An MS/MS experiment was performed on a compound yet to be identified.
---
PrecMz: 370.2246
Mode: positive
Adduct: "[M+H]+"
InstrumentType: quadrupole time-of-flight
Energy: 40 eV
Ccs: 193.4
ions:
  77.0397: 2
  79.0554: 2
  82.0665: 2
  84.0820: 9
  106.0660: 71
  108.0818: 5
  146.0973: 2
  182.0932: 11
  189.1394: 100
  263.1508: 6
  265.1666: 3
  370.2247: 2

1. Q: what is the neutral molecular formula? C20H27N5O2
2. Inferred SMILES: Cc1ncccc1CN1CCCC(n2ncc(N3CCOCC3)cc2=O)C1
3. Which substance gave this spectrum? 2-{1-[(2-methylpyridin-3-yl)methyl]piperidin-3-yl}-5-(morpholin-4-yl)-2,3-dihydropyridazin-3-one
